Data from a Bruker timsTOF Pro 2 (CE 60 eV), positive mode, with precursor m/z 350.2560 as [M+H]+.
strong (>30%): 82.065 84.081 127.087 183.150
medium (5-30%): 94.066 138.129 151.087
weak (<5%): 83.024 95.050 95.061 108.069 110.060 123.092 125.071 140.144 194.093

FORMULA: C18H31N5O2
SMILES: Cc1noc(C2CCN(C(=O)NCC3CCN(CC(C)C)C3)CC2)n1
